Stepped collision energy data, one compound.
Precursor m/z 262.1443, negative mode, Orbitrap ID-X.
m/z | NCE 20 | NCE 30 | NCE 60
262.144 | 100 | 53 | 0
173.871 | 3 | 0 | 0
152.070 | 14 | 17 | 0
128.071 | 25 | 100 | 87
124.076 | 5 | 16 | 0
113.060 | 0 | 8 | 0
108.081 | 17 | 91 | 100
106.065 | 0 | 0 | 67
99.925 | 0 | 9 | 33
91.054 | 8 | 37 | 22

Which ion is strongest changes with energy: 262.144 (C15H20NO3-) at the low end, 108.081 (C7H10N-) at the high end.
Note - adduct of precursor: [M-H]-. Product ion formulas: 152.070 C8H10NO2-; 128.071 C6H10NO2-; 124.076 C7H10NO-; 108.081 C7H10N-; 106.065 C7H8N-; 91.054 C7H7-. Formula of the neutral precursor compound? C15H21NO3. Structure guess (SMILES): O=C(O)C1(NC(CO)Cc2ccccc2)CCCC1.
